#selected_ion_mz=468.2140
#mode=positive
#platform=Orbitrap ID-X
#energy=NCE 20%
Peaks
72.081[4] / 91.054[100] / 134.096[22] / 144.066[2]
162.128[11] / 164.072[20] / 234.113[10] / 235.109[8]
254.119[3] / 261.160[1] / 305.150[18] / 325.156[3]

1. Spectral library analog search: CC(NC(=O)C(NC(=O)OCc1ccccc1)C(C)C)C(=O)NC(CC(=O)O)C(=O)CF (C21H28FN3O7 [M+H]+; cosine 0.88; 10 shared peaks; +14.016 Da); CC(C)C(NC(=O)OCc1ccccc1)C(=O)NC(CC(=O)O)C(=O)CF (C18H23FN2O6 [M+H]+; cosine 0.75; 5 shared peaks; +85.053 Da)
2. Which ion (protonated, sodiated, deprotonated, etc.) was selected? [M+H]+
3. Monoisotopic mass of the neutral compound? 467.2068
4. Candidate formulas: C22H30FN3O7 (-0.1 ppm), C14H32ClF2N7O6 (-0.7 ppm), C25H29F4NO3 (-3.5 ppm); 97 CHNOPSFCl formulas within 5 ppm
5. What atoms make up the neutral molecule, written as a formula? C22H30FN3O7
6. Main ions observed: 305.150 C16H21N2O4+, 234.113 C13H16NO3+, 164.072 C6H11FNO3+, 162.128 C11H16N+, 91.054 C7H7+
7. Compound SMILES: COC(=O)CC(NC(=O)C(C)NC(=O)C(NC(=O)OCc1ccccc1)C(C)C)C(=O)CF
